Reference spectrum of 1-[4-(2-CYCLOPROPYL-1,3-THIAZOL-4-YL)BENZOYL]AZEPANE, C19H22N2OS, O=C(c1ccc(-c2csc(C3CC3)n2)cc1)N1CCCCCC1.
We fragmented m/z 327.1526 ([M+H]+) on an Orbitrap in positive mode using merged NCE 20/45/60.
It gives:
55.054 183 C4H7+
83.085 51 C6H11+
98.096 43 C6H12N+
126.091 65 C7H12NO+
167.073 48 C12H9N+
200.053 296 C12H10NS+
228.048 694 C13H10NOS+
327.153 999 C19H23N2OS+
